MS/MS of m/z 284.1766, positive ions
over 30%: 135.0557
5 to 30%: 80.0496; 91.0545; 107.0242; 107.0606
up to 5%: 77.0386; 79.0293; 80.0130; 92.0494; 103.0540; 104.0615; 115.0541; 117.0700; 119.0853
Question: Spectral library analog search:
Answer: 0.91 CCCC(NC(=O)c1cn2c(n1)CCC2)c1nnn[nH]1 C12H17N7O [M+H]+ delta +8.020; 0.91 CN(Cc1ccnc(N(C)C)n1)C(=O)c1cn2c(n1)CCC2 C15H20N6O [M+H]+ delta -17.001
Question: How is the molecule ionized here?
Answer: [M+H]+
Question: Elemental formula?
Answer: C17H21N3O
Question: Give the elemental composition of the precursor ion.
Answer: C17H22N3O+
Question: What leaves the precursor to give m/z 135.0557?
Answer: C10H15N
Question: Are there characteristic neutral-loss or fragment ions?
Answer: 91.0545 = benzyl/tropylium, 77.0386 = phenyl
Question: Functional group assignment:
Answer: amide, benzene ring, imidazole
Question: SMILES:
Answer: Cc1ccccc1CCN(C)C(=O)c1cn2c(n1)CCC2
Question: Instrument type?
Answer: Bruker timsTOF Pro 2
Question: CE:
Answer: 60 eV
Question: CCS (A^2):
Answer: 163.4
